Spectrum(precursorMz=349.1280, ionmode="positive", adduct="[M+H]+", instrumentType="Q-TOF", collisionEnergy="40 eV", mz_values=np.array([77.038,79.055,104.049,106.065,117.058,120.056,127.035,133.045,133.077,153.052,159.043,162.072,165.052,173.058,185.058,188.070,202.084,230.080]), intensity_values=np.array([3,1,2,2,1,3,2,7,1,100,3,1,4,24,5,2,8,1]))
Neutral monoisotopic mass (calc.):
348.1198
PRECURSOR_FORMULA:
C17H16F3N4O+
Annotate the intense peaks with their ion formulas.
202.084 C10H11F3N+; 173.058 C9H8F3+; 159.043 C8H6F3+; 133.045 C9H6F+; 120.056 C6H6N3+
Which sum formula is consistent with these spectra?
C17H15F3N4O
Calculate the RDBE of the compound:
11
Which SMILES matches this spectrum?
n1nn(CC(=O)NCCc2ccc(C(F)(F)F)cc2)c2ccccc12
